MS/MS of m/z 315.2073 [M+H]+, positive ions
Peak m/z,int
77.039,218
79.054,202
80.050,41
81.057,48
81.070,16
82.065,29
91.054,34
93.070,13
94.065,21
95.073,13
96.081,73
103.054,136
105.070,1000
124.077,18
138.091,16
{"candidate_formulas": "C19H26N2O2 (+1.9 ppm), C9H24F2N8O2 (+3.2 ppm), C13H28F2N2O4 (-5.4 ppm), C12H23FN8O (+6.8 ppm); 18 CHNOPSFCl formulas within 10 ppm", "formula": "C19H26N2O2", "diagnostic_ions": "91.054 = benzyl/tropylium; 77.039 = phenyl", "groups": "amide, benzene ring", "smiles": "Cc1onc(C)c1C(CC)C(=O)NC(C)Cc1ccccc1C", "instrument": "Bruker timsTOF Pro 2", "collision_energy": "60 eV", "ccs": "177.2"}
